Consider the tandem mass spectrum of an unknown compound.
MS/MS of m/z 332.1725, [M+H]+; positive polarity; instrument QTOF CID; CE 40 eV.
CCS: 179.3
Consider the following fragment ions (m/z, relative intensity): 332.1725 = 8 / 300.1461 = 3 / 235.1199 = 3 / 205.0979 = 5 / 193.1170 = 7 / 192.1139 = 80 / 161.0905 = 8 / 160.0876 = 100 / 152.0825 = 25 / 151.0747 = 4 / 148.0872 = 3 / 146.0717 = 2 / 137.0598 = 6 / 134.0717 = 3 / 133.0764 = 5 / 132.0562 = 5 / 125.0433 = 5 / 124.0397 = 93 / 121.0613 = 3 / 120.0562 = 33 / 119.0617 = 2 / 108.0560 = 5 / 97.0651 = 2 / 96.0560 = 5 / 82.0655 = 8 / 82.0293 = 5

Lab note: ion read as [M+H]+, so M = 332.1725 - 1.0073 = 331.1652 Da.
Only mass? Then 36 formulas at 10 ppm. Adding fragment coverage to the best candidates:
C13H22FN5O4 -1.1 ppm, 72%
C16H21N5O3 +2.4 ppm, 98%
C10H22N9O2P +5.5 ppm, 98%
Rather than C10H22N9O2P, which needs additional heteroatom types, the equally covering C16H21N5O3 is selected (+2.4 ppm, RDBE 9).
Breaking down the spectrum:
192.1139 C10H14N3O+, loss of C6H8N2O2
160.0876 C9H10N3+, loss of C7H12N2O3
152.0825 C7H10N3O+, loss of C9H12N2O2
124.0397 C6H6NO2+, loss of C10H16N4O
120.0562 C6H6N3+, loss of C10H16N2O3
Candidate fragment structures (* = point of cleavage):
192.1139 *CC1CC(OC)CN1c1ccncn1
160.0876 *CC1CC(*)CN1c1ccncn1
152.0825 *C(CN(*)c1ccncn1)OC
124.0397 *C(=O)c1nc(C)oc1C
The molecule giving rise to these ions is COC1CC(CNC(=O)c2nc(C)oc2C)N(c2ccncn2)C1 (C16H21N5O3).
